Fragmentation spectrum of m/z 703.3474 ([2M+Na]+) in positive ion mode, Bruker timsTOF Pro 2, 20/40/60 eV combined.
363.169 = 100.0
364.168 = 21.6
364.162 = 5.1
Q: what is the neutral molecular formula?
C20H24N2O3
Report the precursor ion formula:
C40H48N4NaO6+
Unsaturation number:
10
